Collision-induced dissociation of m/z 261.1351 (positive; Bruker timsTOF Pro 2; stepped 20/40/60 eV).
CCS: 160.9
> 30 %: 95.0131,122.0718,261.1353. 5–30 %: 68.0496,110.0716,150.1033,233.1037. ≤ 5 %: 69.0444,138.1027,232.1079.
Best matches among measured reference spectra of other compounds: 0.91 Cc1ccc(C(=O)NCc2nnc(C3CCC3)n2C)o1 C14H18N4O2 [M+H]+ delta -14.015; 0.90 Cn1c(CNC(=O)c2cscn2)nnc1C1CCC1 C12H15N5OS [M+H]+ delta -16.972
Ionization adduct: [M+H]+
Formula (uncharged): C13H16N4O2
Q: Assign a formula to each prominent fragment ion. 150.1033 C8H12N3+, 122.0718 C6H8N3+, 95.0131 C5H3O2+
Which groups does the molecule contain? amide; furan
Deduced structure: Cn1c(CNC(=O)c2ccco2)nnc1C1CCC1
